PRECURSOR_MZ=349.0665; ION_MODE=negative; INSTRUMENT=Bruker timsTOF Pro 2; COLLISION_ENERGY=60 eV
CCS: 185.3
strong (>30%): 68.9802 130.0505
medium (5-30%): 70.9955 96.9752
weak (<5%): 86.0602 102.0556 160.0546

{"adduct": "[M-H]-", "neutral_mass": "350.0737", "formula": "C16H15FN2O4S", "precursor_ion": "C16H14FN2O4S-", "name": "4-{2-[2-(3-fluorophenyl)-1,3-thiazol-4-yl]acetyl}morpholine-3-carboxylic acid", "smiles": "N1(C(=O)Cc2csc(-c3cccc(F)c3)n2)CCOCC1C(=O)O"}
